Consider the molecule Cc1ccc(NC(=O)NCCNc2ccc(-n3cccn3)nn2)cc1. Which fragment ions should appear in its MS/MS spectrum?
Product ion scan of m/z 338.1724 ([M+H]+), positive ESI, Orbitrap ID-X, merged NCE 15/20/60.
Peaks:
338.1718 8 C17H20N7O+
231.0989 100 C10H11N6O+
205.1196 4 C9H13N6+
188.0931 35 C9H10N5+
177.1022 7 C10H13N2O+
161.0822 3
120.0556 5 C6H6N3+
106.0651 2 C7H8N+
44.0496 6 C2H6N+
42.0340 2 C2H4N+
